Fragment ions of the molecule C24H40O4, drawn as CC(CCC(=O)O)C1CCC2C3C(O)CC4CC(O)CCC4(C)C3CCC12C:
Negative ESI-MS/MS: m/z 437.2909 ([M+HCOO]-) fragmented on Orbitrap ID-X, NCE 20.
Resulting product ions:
BIG PEAKS (over 30%) | 391.2839 [C24H39O4-]
MID-SIZE PEAKS (5 to 30%) | 44.9977 [CHO2-]
SMALL PEAKS (up to 5%) | 409.2943
